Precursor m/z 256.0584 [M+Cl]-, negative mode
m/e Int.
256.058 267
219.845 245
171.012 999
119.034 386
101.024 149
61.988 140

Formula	C8H15NO6
Precursor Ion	C8H15ClNO6-
Np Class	Carbohydrates / Aminosugars and aminoglycosides
Smiles	CC(=O)NC1C(O)OC(CO)C(O)C1O
Instrument	Orbitrap ID-X
Collision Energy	NCE 20%
